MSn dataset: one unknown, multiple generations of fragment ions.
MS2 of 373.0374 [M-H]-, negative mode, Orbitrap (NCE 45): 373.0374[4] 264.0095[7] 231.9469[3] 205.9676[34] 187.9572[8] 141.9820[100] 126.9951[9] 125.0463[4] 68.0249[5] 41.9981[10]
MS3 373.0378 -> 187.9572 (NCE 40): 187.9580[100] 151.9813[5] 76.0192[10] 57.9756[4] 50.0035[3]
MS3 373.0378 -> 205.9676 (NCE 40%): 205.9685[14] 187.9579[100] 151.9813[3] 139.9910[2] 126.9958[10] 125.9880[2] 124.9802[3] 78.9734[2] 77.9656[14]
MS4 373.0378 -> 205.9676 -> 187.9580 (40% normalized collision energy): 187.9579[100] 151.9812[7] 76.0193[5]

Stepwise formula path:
C13H14ClN4O5S- -(C7H11N3O3)-> C6H3ClNO2S-
C13H14ClN4O5S- -(C7H9N3O2)-> C6H5ClNO3S- -(H2O)-> C6H3ClNO2S-
Question: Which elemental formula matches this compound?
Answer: C13H15ClN4O5S
Question: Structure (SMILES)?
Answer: c1ncnn1CC(=O)NS(=O)(=O)c1cc(Cl)ccc1OCCOC
